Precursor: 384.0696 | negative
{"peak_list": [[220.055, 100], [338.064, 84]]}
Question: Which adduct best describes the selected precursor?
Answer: [M+HCOO]-
Question: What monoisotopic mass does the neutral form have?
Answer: 339.0711
Question: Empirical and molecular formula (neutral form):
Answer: C14H17N3O3S2
Question: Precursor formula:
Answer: C15H18N3O5S2-
Question: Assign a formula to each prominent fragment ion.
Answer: 338.064 C14H16N3O3S2-, 220.055 C10H10N3OS-
Question: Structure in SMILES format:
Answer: Cc1c(C(=O)NCc2ccsc2)cnn1C1CCS(=O)(=O)C1
Question: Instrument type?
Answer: Bruker timsTOF Pro 2
Question: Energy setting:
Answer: 20 eV
Question: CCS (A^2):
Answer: 190.0
